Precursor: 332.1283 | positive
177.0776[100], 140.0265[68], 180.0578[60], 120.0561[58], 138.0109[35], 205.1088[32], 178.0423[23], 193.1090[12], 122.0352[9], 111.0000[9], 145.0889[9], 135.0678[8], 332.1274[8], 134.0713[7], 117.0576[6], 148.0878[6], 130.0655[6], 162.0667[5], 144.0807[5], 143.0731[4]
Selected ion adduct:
[M+H]+
Composition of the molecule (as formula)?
C16H18ClN5O
Fragmentation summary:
205.1088 C10H13N4O+; 193.1090 C9H13N4O+; 180.0578 C10H11ClN+; 178.0423 C10H9ClN+; 177.0776 C8H9N4O+; 140.0265 C7H7ClN+; 138.0109 C7H5ClN+; 120.0561 C6H6N3+
Structure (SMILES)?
CNC(=O)c1ccc(NC2CCN(c3ccc(Cl)cc3)C2)nn1
Which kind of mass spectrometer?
Bruker timsTOF Pro 2
CE:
40 eV
Collision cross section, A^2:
181.3
